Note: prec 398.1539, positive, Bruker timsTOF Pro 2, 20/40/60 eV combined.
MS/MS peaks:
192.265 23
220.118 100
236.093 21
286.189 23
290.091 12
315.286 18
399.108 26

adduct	[M+H]+
candidate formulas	C21H23N3O3S (+1.5 ppm), C10H20F5N7O4 (-7.7 ppm), C17H25ClN5O2P (+8.0 ppm), C18H24ClF4NO2 (+8.7 ppm); 118 CHNOPSFCl formulas within 10 ppm
formula	C21H23N3O3S
rdbe	12
name	2-(2,3-dihydro-1-benzofuran-5-yl)-N-{1-[3-(1H-pyrazol-1-yl)phenyl]ethyl}ethane-1-sulfonamide
smiles	CC(NS(=O)(=O)CCc1ccc2c(c1)CCO2)c1cccc(-n2cccn2)c1
